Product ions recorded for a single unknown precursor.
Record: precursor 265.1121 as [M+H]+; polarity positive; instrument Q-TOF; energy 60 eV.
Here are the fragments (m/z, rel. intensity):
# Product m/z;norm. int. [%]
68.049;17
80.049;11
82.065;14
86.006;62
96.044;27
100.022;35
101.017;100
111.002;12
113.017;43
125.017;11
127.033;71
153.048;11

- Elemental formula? C12H16N4OS
- What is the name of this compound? 1-[(3-methyl-1,2-oxazol-5-yl)methyl]-4-(1,3-thiazol-2-yl)piperazine
- Compound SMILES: Cc1cc(CN2CCN(c3nccs3)CC2)on1
